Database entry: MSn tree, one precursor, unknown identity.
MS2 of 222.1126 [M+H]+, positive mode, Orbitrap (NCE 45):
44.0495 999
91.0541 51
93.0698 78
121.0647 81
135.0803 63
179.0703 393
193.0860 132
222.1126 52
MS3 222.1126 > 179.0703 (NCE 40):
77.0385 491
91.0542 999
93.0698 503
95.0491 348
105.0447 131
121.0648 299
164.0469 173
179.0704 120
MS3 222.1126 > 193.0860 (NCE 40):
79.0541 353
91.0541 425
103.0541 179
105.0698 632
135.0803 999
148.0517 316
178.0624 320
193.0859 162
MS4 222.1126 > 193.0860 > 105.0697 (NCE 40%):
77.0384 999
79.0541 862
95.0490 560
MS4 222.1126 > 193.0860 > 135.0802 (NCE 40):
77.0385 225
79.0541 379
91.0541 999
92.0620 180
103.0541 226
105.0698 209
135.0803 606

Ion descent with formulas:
C12H16NO3+ -(C2H5N)-> C10H11O3+
C12H16NO3+ -(CH3N)-> C11H13O3+ -(C3H4O3)-> C8H9+
C12H16NO3+ -(CH3N)-> C11H13O3+ -(C2H2O2)-> C9H11O+
MolecularFormula:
C12H15NO3
Name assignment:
Hydrocotarnine
Report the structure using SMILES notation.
COc1c2c(cc3c1OCO3)CCN(C)C2
Known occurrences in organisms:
Corydalis ophiocarpa, Corydalis ochotensis, Corydalis heterocarpa
